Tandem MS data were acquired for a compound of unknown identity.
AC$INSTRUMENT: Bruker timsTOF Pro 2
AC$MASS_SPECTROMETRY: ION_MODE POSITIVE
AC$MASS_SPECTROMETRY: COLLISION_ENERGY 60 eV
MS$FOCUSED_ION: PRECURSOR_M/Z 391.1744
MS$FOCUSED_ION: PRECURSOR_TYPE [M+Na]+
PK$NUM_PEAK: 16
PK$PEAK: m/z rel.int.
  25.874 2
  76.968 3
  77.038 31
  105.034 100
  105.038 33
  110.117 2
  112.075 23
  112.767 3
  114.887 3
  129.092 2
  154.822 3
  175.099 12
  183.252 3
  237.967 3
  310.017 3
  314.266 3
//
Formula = C20H24N4O3
Groups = amide; benzene ring; morpholine; pyrazole
Smiles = CCn1cc(C2CN(C(=O)c3ccc(C(=O)NC4CC4)cc3)CCO2)cn1
